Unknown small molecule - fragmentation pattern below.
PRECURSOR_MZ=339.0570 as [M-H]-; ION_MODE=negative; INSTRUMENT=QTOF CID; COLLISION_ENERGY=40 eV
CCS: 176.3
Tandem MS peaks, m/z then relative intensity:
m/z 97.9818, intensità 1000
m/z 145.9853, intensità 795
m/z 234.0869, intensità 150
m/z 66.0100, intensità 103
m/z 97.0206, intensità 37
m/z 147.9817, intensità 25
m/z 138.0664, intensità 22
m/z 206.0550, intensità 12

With [M-H]- as the ion type, we get M = 339.0570 + 1.0073 = 340.0643.
Mass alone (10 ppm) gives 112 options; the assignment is C11H15F3N4OS2, error +1.0 ppm, RDBE 5.
Product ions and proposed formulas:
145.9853 C3H4N3S2-, loss of C8H10F3NO
97.9818 C2N3S-, loss of C9H14F3NOS
The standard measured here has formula C11H15F3N4OS2 and structure N(C(=O)N(CCC(F)(F)F)C1CCC1)c1nc(SC)ns1.
Other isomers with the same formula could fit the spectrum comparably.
